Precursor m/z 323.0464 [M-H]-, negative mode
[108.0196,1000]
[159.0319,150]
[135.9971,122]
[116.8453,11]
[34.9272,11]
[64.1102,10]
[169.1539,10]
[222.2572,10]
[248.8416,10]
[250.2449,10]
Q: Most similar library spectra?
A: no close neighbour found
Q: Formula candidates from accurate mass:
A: C14H13ClF4O2 (-1.1 ppm), C15H9ClN6O (+3.2 ppm), C9H10F2N4O7 (+5.9 ppm), C12H19Cl2N2O2P (-7.5 ppm); 98 CHNOPSFCl formulas within 10 ppm
Q: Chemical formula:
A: C15H9ClN6O
Q: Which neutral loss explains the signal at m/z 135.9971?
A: C8H5N5O
Q: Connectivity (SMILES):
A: C(#N)c1ccc(Cl)c(C(=O)Nc2cnn(-c3ncccn3)c2)c1
Q: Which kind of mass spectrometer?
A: Bruker timsTOF Pro 2
Q: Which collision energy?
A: 60 eV
Q: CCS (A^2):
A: 177.5
